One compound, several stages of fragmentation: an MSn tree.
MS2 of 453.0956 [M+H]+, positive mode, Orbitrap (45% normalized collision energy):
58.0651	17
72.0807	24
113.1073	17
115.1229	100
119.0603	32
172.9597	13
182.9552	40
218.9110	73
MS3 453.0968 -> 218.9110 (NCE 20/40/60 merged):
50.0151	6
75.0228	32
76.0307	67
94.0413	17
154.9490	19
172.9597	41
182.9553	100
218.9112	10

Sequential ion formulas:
C19H26BrN4O2S+ -(C13H22N4)-> C6H4BrO2S+
{"formula": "C19H25BrN4O2S", "smiles": "CCN1CCN(C(CNS(=O)(=O)c2ccc(Br)cc2)c2cccnc2)CC1"}
